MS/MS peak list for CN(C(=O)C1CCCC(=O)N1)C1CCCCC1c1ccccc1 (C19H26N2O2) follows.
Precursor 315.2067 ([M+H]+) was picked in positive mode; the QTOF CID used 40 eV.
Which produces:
strong (>30%): 91.054 98.060
medium (5-30%): 81.070 117.070 157.097 159.118
weak (<5%): 70.065 79.054 190.160
Collision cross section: 173.7
